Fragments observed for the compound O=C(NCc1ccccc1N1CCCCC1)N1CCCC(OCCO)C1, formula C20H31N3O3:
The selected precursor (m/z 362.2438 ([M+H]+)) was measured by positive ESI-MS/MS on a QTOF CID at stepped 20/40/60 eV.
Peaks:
84.081|7 91.055|4 118.066|15 128.072|8 131.074|5 146.097|19 146.118|8 162.129|13 172.101|8 174.129|100 217.134|60 362.244|43
